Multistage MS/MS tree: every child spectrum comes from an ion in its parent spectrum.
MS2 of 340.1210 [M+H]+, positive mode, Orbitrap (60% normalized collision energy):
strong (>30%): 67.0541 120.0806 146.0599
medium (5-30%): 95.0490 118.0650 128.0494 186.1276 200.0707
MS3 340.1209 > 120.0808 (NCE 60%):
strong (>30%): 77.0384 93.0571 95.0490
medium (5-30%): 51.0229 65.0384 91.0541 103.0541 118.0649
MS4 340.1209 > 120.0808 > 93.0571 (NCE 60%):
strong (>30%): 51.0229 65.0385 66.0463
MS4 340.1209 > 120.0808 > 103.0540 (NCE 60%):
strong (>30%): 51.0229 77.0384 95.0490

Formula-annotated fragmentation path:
C16H22NO5S+ -(C8H12O5S)-> C8H10N+ -(C2H3)-> C6H7N+
C16H22NO5S+ -(C8H12O5S)-> C8H10N+ -(H3N)-> C8H7+
1. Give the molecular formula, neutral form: C16H21NO5S
2. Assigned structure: CS(=O)(=O)CCc1ccc(NC(=O)C2(C(=O)O)CCCC2)cc1
